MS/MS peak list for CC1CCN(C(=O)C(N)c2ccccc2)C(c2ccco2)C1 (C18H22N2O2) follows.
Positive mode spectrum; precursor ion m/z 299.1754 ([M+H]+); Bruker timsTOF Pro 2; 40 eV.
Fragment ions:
* 106.0660   100
* 91.0550   83
* 157.0658   26
* 81.0338   25
* 79.0548   22
* 98.0974   18
* 129.0702   15
* 84.0813   14
* 120.0817   13
* 105.0708   12
* 128.0631   12
* 121.0657   11
Collision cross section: 169.4
